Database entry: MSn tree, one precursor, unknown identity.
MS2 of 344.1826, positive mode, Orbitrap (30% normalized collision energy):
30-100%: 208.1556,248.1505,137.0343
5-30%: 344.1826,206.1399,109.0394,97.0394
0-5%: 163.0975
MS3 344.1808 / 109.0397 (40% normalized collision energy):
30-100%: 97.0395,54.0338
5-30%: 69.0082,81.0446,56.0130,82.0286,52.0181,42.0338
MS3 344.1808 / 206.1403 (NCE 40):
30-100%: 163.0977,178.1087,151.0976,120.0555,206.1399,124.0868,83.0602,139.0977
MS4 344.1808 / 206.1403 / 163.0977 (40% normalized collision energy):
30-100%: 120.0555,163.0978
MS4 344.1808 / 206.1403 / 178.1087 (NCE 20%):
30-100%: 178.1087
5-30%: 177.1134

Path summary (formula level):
C16H22N7O2+, minus C11H17N5O gives C5H5N2O+
C16H22N7O2+, minus C6H6N2O2 gives C10H16N5+, minus C2H5N gives C8H11N4+
C16H22N7O2+, minus C6H6N2O2 gives C10H16N5+, minus C2H4 gives C8H12N5+
{"adduct": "[M+H]+", "formula": "C16H21N7O2", "smiles": "CN(C)c1ccc(N2CCN(C(=O)COc3ncccn3)CC2)nn1"}
